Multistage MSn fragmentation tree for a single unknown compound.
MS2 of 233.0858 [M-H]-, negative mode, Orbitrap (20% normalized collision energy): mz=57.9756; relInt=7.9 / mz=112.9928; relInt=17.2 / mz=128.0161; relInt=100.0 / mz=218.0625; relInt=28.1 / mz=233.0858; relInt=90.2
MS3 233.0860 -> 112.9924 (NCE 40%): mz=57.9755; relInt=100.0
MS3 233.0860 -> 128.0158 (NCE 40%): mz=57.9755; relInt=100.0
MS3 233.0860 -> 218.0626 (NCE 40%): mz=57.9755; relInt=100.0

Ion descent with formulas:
C11H13N4S- -(C9H12)-> C2HN4S-
C11H13N4S- -(C8H9)-> C3H4N4S-
C11H13N4S- -(CH3)-> C10H10N4S-
- Anyone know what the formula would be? C11H14N4S
- 2D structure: C(Nc1nc(SC)n[nH]1)c1cccc(C)c1
